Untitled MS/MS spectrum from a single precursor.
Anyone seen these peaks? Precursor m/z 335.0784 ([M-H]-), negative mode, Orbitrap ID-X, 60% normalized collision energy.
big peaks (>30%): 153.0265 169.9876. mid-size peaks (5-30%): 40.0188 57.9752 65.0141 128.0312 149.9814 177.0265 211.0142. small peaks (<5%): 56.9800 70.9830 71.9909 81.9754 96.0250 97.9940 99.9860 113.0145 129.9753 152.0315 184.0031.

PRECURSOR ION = C15H13F2N4OS-
FRAGMENTS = 211.0142 C9H5F2N2S-, 128.0312 C6H4F2N-, 40.0188 C2H2N-
FORMULA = C15H14F2N4OS
RDBE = 10
GROUPS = amide; aniline nitrogen; nitrile; benzene ring; thiazole; aryl fluoride
SMILES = CC(C#N)CN(C)C(=O)c1csc(Nc2cc(F)cc(F)c2)n1
